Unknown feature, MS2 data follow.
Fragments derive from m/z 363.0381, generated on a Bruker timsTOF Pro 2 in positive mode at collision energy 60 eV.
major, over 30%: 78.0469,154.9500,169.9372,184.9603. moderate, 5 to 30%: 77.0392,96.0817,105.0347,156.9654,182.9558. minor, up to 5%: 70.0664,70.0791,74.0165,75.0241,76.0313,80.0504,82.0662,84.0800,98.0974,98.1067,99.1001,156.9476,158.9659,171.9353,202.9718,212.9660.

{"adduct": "[M+H]+", "formula": "C13H19BrN2O3S", "smiles": "CNCC1CCCN1S(=O)(=O)c1ccc(Br)c(OC)c1"}
